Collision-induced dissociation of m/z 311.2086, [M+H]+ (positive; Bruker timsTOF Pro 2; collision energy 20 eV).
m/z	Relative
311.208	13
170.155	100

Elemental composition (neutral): C15H26N4O3. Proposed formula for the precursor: C15H27N4O3+. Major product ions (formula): 170.155 C10H20NO+. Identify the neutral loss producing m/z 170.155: C5H7N3O2. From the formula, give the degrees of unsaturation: 5. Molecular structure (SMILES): CC1CN(C(C(=O)N(C)Cc2ncon2)C(C)C)CC(C)O1.
